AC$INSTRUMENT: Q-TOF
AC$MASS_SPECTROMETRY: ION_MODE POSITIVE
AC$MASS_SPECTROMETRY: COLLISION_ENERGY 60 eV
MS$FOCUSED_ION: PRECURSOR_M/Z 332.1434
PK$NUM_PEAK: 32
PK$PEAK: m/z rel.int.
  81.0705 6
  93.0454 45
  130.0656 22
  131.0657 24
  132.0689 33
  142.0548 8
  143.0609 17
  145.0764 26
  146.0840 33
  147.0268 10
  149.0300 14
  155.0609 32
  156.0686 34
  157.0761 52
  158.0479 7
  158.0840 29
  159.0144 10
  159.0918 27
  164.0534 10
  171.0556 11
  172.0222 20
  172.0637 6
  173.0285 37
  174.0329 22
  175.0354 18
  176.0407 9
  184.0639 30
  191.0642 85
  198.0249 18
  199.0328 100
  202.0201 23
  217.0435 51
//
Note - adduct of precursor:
[M+H]+
Neutral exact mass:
331.1354
Proposed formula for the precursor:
C17H22N3O2S+
Major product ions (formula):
217.0435 C11H9N2OS+; 199.0328 C11H7N2S+; 191.0642 C10H11N2S+; 173.0285 C10H7NS+; 93.0454 C5H5N2+
m/z 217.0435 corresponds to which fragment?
C11H9N2OS+
Loss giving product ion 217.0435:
C6H13NO
MolecularFormula:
C17H21N3O2S
Calculate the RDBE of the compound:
9
Notes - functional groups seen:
alcohol, urea, pyridine, thiophene
Deduced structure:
Cc1cc(-c2ncccc2NC(=O)NC2(CO)CCCC2)cs1
